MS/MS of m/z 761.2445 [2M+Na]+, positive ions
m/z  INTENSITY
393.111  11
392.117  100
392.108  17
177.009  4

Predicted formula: C18H19N5O2S. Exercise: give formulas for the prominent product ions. 177.009 C6H6N2NaOS+. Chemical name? 2-({[5-(2-methoxyphenyl)-4-(prop-2-en-1-yl)-4H-1,2,4-triazol-3-yl]sulfanyl}methyl)-6-methylpyrimidin-4-ol. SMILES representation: c1(CSc2nnc(-c3ccccc3OC)n2CC=C)nc(C)cc(O)n1. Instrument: Bruker timsTOF Pro 2. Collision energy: 40 eV. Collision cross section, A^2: 265.6.
